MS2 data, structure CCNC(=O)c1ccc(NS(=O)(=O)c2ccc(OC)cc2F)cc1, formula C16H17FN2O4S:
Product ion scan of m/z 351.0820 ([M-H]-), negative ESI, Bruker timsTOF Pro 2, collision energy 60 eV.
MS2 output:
201.057 = 5%; 200.051 = 6%; 181.053 = 11%; 180.045 = 6%; 166.067 = 6%; 161.041 = 100%; 153.059 = 5%; 141.034 = 6%; 126.013 = 10%; 113.040 = 7% = C6H6FO-; 110.018 = 29% = C6H3FO-; 92.051 = 12% = C6H6N-
